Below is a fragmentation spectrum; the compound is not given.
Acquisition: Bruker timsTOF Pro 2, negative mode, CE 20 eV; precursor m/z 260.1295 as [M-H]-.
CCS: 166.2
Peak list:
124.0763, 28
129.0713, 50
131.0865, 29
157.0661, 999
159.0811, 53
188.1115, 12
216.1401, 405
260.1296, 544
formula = C15H19NO3
smiles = CCN(CC(=O)O)C(=O)C1CC1c1ccccc1C
name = 2-{N-ethyl-1-[2-(2-methylphenyl)cyclopropyl]formamido}acetic acid
